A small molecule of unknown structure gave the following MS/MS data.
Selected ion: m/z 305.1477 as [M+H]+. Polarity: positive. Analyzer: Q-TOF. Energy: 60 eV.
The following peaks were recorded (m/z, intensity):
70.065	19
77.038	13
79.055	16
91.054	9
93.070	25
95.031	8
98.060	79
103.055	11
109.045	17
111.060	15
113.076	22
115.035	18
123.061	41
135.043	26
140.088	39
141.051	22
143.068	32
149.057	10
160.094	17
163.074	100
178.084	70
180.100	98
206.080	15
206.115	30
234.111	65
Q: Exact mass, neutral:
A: 304.1399
Q: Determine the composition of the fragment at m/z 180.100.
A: C8H13F3N+
Q: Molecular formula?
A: C14H19F3N2O2
Q: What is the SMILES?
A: CN1CC(C(=O)N2CC3CCCC3(C(F)(F)F)C2)CC1=O
Q: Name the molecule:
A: rac-4-[(3aR,6aR)-3a-(trifluoromethyl)-octahydrocyclopenta[c]pyrrole-2-carbonyl]-1-methylpyrrolidin-2-one
